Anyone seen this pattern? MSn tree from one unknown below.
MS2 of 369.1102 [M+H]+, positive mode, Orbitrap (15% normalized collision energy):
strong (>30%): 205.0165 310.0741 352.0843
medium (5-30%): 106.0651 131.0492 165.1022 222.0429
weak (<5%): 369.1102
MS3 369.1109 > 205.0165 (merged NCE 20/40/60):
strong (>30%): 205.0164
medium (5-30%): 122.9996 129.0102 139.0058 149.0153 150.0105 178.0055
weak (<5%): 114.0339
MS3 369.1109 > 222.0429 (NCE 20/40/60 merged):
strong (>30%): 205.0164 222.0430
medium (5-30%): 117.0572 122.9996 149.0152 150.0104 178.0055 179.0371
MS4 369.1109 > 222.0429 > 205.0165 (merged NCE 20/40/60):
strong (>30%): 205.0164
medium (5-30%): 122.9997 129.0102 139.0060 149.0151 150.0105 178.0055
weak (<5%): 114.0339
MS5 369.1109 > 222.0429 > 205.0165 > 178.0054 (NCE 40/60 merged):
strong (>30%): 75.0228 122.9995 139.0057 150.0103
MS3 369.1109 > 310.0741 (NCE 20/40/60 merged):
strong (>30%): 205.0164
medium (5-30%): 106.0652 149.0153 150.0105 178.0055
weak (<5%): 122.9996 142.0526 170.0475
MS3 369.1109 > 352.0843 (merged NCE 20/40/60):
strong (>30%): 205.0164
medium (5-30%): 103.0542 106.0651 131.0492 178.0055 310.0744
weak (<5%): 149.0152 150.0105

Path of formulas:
C19H18ClN4O2+ -(C9H12N2O)-> C10H6ClN2O+
C19H18ClN4O2+ -(C9H9NO)-> C10H9ClN3O+ -(H3N)-> C10H6ClN2O+ -(CHN)-> C9H5ClNO+
C19H18ClN4O2+ -(C2H5NO)-> C17H13ClN3O+
C19H18ClN4O2+ -(H3N)-> C19H15ClN3O2+
1. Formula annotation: C19H17ClN4O2
2. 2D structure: NC(=O)CC(NC(=O)c1cn[nH]c1-c1ccccc1Cl)c1ccccc1
